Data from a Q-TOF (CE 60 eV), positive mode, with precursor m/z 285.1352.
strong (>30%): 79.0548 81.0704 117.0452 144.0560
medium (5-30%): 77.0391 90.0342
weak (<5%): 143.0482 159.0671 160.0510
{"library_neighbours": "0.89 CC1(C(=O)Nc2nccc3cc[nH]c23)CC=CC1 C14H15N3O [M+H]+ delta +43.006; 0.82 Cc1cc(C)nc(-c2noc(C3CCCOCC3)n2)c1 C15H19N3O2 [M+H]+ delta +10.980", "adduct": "[M+H]+", "neutral_mass": "284.1273", "candidate_formulas": "C12H25FO2S2 (-0.3 ppm), C15H16N4O2 (+2.1 ppm), C13H21N2O3P (-3.7 ppm), C12H20ClF3N2 (+4.3 ppm), C14H20O6 (+6.8 ppm); 25 CHNOPSFCl formulas within 10 ppm", "formula": "C15H16N4O2", "fragments": "159.0671 C8H7N4+, 117.0452 C7H5N2+, 81.0704 C6H9+, 79.0548 C6H7+", "rdbe": "10", "name": "5-(5,5-dimethyloxolan-2-yl)-3-{1H-pyrrolo[3,2-c]pyridin-4-yl}-1,2,4-oxadiazole", "smiles": "CC1(C)CCC(c2nc(-c3nccc4[nH]ccc34)no2)O1"}
